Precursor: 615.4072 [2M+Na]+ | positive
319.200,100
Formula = C16H28N2O3
Fragments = 319.200 C16H28N2NaO3+
Instrument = Bruker timsTOF Pro 2
Collision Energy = 20/40/60 eV combined
Ccs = 242.1
